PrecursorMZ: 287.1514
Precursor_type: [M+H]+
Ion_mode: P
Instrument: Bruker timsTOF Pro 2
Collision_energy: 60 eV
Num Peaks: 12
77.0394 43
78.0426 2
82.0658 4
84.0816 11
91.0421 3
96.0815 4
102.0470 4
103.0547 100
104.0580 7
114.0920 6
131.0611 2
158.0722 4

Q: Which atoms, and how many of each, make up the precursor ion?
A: C15H19N4O2+
Q: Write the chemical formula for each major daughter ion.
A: 158.0722 C9H8N3+, 114.0920 C6H12NO+, 84.0816 C5H10N+, 82.0658 C5H8N+, 77.0394 C6H5+
Q: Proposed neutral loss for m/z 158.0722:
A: C6H11NO2
Q: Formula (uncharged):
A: C15H18N4O2
Q: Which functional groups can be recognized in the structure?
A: carboxylic acid, tertiary amine, benzene ring, pyrrolidine
Q: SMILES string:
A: c1ccccc1-n1cnc(CN2CCCC2(C)C(=O)O)n1
Q: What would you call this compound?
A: 2-methyl-1-[(1-phenyl-1H-1,2,4-triazol-3-yl)methyl]pyrrolidine-2-carboxylic acid
